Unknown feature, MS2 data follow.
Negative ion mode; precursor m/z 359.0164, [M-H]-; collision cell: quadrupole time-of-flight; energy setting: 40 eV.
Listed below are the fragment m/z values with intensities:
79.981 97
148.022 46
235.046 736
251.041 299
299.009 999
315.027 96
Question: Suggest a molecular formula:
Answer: C16H12N2O4S2
Question: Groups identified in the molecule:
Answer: carboxylic acid, sulfonamide, benzene ring, thiazole
Question: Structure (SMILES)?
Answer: NS(=O)(=O)c1ccc(-c2csc(-c3cccc(C(=O)O)c3)n2)cc1
